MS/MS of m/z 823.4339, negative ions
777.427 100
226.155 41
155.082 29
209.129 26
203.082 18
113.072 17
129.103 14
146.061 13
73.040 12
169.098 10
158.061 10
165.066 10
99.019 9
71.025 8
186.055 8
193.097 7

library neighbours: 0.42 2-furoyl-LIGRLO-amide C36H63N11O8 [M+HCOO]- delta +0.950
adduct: [M+HCOO]-
neutral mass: 778.4378
formula: C40H58N8O8
fragments: 777.427 C40H57N8O8-
class: Amino acids, peptides, and analogues
np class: Amino acids and Peptides > Oligopeptides > Cyclic peptides
name: Heterophyllin B
smiles: CCC(C)C1NC(=O)C2CCCN2C(=O)C2CCCN2C(=O)C2CCCN2C(=O)C(CC(C)C)NC(=O)CNC(=O)CNC(=O)C(Cc2ccccc2)NC1=O
main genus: Pseudostellaria
instrument: Orbitrap ID-X
collision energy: merged NCE 15/20/60
